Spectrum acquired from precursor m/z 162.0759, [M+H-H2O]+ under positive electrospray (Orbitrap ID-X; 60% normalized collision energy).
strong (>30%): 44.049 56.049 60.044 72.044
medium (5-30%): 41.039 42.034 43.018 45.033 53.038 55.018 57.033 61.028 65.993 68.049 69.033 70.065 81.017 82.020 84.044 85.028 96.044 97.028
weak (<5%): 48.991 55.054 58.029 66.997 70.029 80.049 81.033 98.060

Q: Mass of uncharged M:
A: 179.0794
Q: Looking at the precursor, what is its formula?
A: C6H12NO4+
Q: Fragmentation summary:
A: 72.044 C3H6NO+; 69.033 C4H5O+; 60.044 C2H6NO+; 56.049 C3H6N+; 44.049 C2H6N+
Q: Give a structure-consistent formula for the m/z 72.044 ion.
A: C3H6NO+
Q: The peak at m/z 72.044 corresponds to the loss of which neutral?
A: C3H6O3
Q: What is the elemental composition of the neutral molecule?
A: C6H13NO5
Q: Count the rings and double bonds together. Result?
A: 1
Q: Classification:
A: Organic oxygen compounds > Organooxygen compounds > Carbohydrates and carbohydrate conjugates
Q: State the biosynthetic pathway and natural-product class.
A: Carbohydrates; Aminosugars and aminoglycosides; Aminosugars
Q: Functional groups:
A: aldehyde, alcohol, primary amine
Q: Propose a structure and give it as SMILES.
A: C(N)(C=O)C(O)C(O)C(O)CO
Q: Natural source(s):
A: Escherichia coli
